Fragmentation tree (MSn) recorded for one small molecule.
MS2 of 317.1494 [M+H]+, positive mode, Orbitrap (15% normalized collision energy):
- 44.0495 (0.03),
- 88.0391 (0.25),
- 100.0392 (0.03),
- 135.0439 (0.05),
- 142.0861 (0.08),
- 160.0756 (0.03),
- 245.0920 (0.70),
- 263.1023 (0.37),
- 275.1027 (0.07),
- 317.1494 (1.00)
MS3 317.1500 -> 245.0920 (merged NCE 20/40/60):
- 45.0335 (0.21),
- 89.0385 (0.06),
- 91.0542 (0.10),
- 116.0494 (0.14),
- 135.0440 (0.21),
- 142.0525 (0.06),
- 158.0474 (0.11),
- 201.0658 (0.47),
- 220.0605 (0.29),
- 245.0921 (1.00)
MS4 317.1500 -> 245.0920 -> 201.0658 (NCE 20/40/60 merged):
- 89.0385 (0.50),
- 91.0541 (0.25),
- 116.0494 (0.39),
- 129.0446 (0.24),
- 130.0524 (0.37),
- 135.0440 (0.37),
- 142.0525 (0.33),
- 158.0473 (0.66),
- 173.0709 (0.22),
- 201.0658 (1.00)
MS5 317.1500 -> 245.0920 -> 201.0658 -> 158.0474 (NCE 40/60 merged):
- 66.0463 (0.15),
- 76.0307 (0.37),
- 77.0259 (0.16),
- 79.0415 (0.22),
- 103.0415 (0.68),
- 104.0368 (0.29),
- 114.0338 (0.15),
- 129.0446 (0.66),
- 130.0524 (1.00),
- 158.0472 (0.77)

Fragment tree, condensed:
C17H21N2O4+ -(C4H8O)-> C13H13N2O3+ -(C2H4O)-> C11H9N2O2+ -(C2H3O)-> C9H6N2O+
Give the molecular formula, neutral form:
C17H20N2O4
Canonical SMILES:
COc1ccccc1-c1cc(C(=O)N2CCOCCC2C)no1
